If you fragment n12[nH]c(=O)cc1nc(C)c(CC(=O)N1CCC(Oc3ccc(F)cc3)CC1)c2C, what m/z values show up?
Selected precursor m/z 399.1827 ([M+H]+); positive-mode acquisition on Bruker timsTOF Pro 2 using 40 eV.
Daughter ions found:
<pre>
[82.0658, 3]
[84.0815, 11]
[148.0866, 3]
[149.0949, 6]
[176.0824, 100]
[177.0898, 72]
[178.0978, 30]
[194.0982, 3]
[196.1137, 3]
[204.0771, 53]
[206.0932, 5]
[233.1038, 3]
[273.1353, 34]
[287.1510, 13]
[399.1838, 39]
</pre>
Ion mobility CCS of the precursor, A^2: 204.6
